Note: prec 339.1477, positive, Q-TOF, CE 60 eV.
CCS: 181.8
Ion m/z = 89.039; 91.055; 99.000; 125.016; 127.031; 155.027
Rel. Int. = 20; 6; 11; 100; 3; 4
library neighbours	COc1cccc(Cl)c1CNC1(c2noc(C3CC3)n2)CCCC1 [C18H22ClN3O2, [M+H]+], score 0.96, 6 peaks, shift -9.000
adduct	[M+H]+
neutral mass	338.1397
candidate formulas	C17H23ClN2O3 (+2.1 ppm), C12H24Cl2N6O (+4.6 ppm), C10H20ClFN8O2 (+6.6 ppm), C14H27ClN2O3S (-7.9 ppm); 55 CHNOPSFCl formulas within 10 ppm
formula	C17H23ClN2O3
fragments	125.016 C7H6Cl+; 99.000 C5H4Cl+; 89.039 C7H5+
diagnostic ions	125.016 = chlorobenzyl; 91.055 = benzyl/tropylium
groups	amide, methoxy, tertiary amine, benzene ring, piperazine, aryl chloride
smiles	COc1ccc(Cl)cc1CN1CCN(C(=O)C2CCCO2)CC1
name	1-[(5-chloro-2-methoxyphenyl)methyl]-4-(oxolane-2-carbonyl)piperazine
